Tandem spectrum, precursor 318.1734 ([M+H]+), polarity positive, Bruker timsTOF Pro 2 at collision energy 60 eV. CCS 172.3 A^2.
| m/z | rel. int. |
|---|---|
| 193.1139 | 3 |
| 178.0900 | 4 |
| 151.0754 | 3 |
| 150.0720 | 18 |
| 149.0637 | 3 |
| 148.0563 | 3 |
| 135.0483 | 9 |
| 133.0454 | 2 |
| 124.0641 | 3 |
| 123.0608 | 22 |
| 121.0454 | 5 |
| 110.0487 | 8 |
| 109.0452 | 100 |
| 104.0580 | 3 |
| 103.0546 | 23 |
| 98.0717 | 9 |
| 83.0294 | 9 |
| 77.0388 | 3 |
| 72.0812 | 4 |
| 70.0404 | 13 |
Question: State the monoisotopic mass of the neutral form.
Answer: 317.1652
Question: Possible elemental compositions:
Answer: C16H20FN5O (+2.9 ppm), C12H25F2NO6 (+3.6 ppm), C10H22F3N5O3 (-4.3 ppm), C11H26F2N3O3P (-5.9 ppm), C11H23N7O2S (+8.6 ppm); 23 CHNOPSFCl formulas within 10 ppm
Question: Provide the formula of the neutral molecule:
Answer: C16H20FN5O
Question: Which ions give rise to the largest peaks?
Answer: 150.0720 C9H9FN+, 123.0608 C8H8F+, 109.0452 C7H6F+, 103.0546 C8H7+, 70.0404 C2H4N3+
Question: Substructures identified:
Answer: lactam, tertiary amine, benzene ring, piperazine, aryl fluoride
Question: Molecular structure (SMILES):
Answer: c1(F)cccc(CN2CCN(Cc3cnnn3CC)CC2=O)c1
